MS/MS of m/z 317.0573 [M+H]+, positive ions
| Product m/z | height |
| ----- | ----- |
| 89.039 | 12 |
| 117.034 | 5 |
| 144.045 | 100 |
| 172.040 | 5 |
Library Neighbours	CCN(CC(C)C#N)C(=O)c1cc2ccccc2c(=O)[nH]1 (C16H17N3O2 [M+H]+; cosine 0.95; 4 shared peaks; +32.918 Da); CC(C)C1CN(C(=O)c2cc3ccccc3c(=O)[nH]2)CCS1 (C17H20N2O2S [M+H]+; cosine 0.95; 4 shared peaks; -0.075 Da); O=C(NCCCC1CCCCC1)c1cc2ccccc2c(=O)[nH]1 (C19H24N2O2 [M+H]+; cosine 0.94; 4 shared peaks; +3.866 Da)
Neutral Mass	316.0493
Candidate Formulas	C17H13ClO4 (-0.7 ppm), C13H11F3N2O2S (+2.2 ppm), C8H12ClF3N6S (+4.9 ppm), C14H10FN4O2P (-8.0 ppm), C11H5FN8O3 (+10.0 ppm); 85 CHNOPSFCl formulas within 10 ppm
Formula	C13H11F3N2O2S
Precursor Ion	C13H12F3N2O2S+
Groups	amide; thioether; benzene ring; pyridine; trifluoromethyl
Smiles	O=C(NCCSC(F)(F)F)c1cc2ccccc2c(=O)[nH]1
Name	1-oxo-N-{2-[(trifluoromethyl)sulfanyl]ethyl}-1,2-dihydroisoquinoline-3-carboxamide
Instrument	Bruker timsTOF Pro 2
Collision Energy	40 eV
Ccs	166.9
